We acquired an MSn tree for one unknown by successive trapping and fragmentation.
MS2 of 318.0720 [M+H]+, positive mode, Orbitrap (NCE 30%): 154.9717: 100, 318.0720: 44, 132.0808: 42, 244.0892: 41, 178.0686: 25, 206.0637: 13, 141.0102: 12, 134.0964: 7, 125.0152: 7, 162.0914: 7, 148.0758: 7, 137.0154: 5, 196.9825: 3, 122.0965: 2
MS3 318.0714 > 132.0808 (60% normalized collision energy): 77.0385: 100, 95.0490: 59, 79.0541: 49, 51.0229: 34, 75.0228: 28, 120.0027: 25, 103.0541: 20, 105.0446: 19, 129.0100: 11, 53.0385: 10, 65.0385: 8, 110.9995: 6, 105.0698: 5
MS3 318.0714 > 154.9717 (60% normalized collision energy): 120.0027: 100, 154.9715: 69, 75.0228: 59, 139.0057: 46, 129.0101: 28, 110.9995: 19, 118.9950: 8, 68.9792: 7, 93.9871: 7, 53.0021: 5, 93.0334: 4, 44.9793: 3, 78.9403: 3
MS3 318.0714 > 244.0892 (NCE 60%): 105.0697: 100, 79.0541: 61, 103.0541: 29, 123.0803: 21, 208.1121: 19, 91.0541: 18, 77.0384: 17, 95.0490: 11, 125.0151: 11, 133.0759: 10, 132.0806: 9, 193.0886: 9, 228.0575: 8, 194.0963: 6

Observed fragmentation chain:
C17H17ClNOS+ -(C8H7ClOS)-> C9H10N+
C17H17ClNOS+ -(C10H13NO)-> C7H4ClS+
C17H17ClNOS+ -(C2H2OS)-> C15H15ClN+
1. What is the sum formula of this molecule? C17H16ClNOS
2. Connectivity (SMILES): C1(=O)CSC(c2ccccc2Cl)N1c1cc(C)cc(C)c1
